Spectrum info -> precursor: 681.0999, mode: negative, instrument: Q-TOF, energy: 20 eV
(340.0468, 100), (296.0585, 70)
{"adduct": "[2M-H]-", "neutral_mass": "341.0533", "formula": "C15H13F2NO4S"}
